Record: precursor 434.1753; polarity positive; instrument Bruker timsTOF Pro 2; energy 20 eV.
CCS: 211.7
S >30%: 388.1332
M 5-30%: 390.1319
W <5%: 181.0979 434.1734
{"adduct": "[M+H]+", "candidate_formulas": "C14H27N9O3S2 (+0.5 ppm), C21H27N3O5S (+2.0 ppm), C26H25ClFN3 (-9.4 ppm); 161 CHNOPSFCl formulas within 10 ppm", "formula": "C21H27N3O5S", "precursor_ion": "C21H28N3O5S+", "fragments": "388.1332 C19H22N3O4S+", "smiles": "CCOC(=O)c1c(NC(=O)CN2C(=O)NC3(CCCCC3)C2=O)sc2c1CCCC2"}
